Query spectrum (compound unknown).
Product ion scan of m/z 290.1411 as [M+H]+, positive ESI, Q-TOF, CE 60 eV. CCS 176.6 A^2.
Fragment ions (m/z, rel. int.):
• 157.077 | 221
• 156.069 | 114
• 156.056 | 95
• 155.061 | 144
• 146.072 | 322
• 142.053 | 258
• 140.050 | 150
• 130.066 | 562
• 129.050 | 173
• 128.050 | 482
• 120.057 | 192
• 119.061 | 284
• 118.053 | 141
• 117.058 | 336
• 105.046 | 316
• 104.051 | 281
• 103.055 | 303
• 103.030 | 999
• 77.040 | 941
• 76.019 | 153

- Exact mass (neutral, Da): 289.1327
- What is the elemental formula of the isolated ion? C17H16N5+
- Are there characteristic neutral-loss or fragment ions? 77.040 = phenyl
- From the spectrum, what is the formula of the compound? C17H15N5
- Candidate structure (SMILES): c1nc(N(C)Cc2cnn(-c3ccccc3)c2)ccc1C#N
